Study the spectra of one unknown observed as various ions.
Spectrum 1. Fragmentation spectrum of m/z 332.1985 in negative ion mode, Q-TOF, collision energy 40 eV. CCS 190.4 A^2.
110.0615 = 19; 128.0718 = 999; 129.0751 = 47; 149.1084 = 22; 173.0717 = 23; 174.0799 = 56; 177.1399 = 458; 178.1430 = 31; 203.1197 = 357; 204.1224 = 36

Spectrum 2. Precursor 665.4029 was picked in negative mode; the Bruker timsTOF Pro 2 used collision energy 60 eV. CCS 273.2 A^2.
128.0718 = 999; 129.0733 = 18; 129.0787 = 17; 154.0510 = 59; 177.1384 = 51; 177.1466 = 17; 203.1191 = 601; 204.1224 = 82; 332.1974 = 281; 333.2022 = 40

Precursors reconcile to 333.2058 from 332.1985 as [M-H]-, 333.2051 from 665.4029 as [2M-H]-.
Formula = C18H27N3O3
Fragments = from the [2M-H]- precursor, 332.1974 C18H26N3O3-; 203.1191 C12H15N2O-; 177.1384 C11H17N2-; 154.0510 C7H8NO3-; 128.0718 C6H10NO2-
Smiles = CCC(C)c1nc(C)c(CC(=O)NC2CCC(C(=O)O)C2)c(C)n1
